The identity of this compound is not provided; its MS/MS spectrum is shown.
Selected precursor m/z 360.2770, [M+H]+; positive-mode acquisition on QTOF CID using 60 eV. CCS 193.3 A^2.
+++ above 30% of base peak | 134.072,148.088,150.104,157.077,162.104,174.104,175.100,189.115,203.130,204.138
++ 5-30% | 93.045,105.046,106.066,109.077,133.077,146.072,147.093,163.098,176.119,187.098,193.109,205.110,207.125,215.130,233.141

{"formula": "C20H33N5O", "smiles": "Cc1nc(C(=O)N(C)C2CC(C)(C)C2)nc(N2CCC(N(C)C)C2)c1C"}
